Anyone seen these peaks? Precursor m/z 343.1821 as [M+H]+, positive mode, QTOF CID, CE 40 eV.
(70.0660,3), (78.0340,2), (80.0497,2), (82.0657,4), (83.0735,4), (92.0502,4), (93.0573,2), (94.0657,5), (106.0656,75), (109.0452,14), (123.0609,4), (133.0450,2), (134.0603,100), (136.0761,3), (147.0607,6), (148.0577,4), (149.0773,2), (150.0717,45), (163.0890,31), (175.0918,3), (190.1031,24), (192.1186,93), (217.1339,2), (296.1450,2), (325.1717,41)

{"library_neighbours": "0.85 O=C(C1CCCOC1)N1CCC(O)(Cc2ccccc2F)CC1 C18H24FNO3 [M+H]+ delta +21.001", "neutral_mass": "342.1744", "formula": "C20H23FN2O2", "fragments": "192.1186 C12H15FN+; 134.0603 C8H8NO+; 106.0656 C7H8N+", "smiles": "O=C(CCc1cccnc1)N1CCC(O)(Cc2ccccc2F)CC1"}
